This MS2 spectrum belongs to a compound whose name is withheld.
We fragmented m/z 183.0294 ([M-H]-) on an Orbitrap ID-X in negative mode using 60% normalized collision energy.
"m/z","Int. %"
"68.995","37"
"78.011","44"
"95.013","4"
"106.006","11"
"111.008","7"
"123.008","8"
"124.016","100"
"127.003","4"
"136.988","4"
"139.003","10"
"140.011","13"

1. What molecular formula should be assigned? C8H8O5
2. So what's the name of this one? Methyl gallate
3. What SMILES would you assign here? COC(=O)c1cc(O)c(O)c(O)c1
4. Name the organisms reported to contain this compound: Haematoxylum campechianum, Paeonia emodi, Galphimia glauca, Combretum quadrangulare and others
